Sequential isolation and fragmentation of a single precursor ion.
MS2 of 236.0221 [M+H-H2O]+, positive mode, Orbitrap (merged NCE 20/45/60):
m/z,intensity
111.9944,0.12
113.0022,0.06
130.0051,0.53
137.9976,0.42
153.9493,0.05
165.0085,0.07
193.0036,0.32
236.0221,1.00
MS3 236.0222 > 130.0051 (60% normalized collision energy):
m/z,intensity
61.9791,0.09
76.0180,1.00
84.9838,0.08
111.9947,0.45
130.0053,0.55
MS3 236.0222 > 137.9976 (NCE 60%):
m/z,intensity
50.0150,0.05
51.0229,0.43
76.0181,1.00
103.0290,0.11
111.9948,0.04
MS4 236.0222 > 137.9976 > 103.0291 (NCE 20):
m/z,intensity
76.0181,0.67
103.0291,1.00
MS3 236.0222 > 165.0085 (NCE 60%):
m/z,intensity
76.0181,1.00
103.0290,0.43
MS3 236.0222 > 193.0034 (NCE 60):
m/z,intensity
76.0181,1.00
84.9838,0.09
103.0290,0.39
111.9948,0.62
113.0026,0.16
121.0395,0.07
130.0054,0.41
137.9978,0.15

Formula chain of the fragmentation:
C10H7ClN3O2+ -(C2H3O)-> C8H4ClN3O+
- Give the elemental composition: C10H8ClN3O3
- Output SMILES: COc1cc(C(=O)O)n(-c2ncccc2Cl)n1
